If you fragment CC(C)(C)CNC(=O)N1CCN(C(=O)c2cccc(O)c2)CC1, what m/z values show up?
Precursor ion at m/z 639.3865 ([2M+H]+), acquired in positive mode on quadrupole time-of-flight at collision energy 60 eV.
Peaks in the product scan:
(93.034 | 2) C6H5O+
(121.029 | 94) C7H5O2+
(164.071 | 6) C9H10NO2+
(207.113 | 100) C11H15N2O2+
CCS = 240.0
